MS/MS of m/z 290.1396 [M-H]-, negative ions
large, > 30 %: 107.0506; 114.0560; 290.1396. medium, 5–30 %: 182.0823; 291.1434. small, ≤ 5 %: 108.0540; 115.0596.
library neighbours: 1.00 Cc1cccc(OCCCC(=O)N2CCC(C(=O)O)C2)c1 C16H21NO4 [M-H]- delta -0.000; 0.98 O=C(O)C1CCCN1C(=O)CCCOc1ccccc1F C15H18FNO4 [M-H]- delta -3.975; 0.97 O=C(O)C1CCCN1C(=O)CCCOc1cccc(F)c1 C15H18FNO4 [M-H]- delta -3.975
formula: C16H21NO4
precursor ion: C16H20NO4-
groups: carboxylic acid, amide, benzene ring, pyrrolidine
smiles: Cc1ccccc1OCCCC(=O)N1CCC(C(=O)O)C1
instrument: Bruker timsTOF Pro 2
collision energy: 20 eV
ccs: 174.9
